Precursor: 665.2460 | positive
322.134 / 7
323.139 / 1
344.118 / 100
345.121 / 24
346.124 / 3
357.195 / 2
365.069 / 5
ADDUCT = [2M+Na]+
FORMULA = C16H17F2N3O2
INSTRUMENT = Bruker timsTOF Pro 2
COLLISION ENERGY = stepped 20/40/60 eV
CCS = 249.4
